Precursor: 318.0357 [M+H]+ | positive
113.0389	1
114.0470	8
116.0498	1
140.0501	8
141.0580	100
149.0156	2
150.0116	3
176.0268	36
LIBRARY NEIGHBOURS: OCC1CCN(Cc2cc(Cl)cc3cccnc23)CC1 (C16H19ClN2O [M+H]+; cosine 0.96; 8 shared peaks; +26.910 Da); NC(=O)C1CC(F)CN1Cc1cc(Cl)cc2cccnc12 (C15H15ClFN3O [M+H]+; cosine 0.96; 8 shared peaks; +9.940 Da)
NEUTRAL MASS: 317.0277
CANDIDATE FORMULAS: C16H12ClNO2S (+2.2 ppm), C10H14ClF2NO4S (-5.0 ppm), C11H12ClF4NOS (+6.3 ppm); 80 CHNOPSFCl formulas within 10 ppm
FORMULA: C16H12ClNO2S
PRECURSOR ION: C16H13ClNO2S+
SMILES: O=S(=O)(Cc1ccc(Cl)c2cccnc12)c1ccccc1
INSTRUMENT: Bruker timsTOF Pro 2
COLLISION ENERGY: 60 eV
CCS: 165.6
